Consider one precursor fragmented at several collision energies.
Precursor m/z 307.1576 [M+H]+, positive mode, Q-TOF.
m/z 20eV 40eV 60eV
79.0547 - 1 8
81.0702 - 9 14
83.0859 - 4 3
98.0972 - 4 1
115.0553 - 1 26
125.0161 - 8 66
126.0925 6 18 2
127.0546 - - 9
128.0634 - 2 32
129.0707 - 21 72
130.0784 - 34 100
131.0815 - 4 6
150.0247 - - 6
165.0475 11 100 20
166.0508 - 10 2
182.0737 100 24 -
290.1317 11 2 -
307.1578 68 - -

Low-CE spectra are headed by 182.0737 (C10H13ClN+); high-CE spectra are headed by 130.0784 (C10H10+).
Question: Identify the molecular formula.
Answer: C17H23ClN2O
Question: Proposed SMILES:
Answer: NC1CCCC(C(=O)N2CCCC2c2ccccc2Cl)C1
